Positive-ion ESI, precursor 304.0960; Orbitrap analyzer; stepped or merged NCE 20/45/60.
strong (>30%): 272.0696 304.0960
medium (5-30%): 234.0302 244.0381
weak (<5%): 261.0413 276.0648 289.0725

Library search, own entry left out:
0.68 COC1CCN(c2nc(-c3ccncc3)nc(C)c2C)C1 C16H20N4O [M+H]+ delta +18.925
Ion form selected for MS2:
[M+H]+
Predicted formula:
C14H14ClN5O
Peak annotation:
289.0725 C13H12ClN5O+, 276.0648 C12H11ClN5O+, 272.0696 C13H11ClN5+, 244.0381 C11H7ClN5+
Molecular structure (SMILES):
c1cc(OC)c(Nc2ncnc3c2ncn3CC)cc1Cl
